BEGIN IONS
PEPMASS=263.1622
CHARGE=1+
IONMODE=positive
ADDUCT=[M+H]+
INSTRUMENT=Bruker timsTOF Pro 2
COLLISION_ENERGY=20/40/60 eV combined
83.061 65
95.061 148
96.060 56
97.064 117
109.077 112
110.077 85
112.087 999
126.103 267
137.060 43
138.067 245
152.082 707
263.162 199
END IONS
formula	C12H18N6O
smiles	Cc1nn(C)c(C)c1NC(=O)Nc1cc(C)n(C)n1
name	3-(1,5-dimethyl-1H-pyrazol-3-yl)-1-(1,3,5-trimethyl-1H-pyrazol-4-yl)urea
